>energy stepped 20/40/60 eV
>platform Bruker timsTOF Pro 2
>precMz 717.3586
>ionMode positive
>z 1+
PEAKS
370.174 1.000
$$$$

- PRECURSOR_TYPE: [2M+Na]+
- Based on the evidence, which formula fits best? C18H25N3O4
